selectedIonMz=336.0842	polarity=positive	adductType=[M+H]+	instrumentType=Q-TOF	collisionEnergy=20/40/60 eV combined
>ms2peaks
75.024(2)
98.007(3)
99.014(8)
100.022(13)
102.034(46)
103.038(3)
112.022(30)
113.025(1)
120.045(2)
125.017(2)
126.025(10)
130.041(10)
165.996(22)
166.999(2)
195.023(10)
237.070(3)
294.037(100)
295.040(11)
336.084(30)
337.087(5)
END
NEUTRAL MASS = 335.0762
PRECURSOR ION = C15H18N3O2S2+
FRAGMENTS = 294.037 C12H12N3O2S2+; 112.022 C5H6NS+; 102.034 C7H4N+
NEUTRAL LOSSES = C3H6 (propene) to 294.037
FORMULA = C15H17N3O2S2
RDBE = 9
GROUPS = nitrile; sulfonamide; benzene ring; thiazole
SMILES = CC(C)N(CCc1nccs1)S(=O)(=O)c1ccc(C#N)cc1
